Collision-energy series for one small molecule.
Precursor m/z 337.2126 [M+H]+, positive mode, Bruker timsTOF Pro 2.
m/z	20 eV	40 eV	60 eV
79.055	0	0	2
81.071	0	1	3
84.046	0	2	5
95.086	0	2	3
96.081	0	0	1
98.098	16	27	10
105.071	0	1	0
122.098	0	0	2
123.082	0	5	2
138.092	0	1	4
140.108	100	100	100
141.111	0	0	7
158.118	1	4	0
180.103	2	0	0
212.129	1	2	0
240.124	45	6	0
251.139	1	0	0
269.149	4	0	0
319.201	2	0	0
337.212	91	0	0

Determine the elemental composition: C18H28N2O4. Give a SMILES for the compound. O=C(O)CCC1CCCCN1C(=O)C1CC(=O)N(C2CCCC2)C1. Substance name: 3-[1-(1-cyclopentyl-5-oxopyrrolidine-3-carbonyl)piperidin-2-yl]propanoic acid.
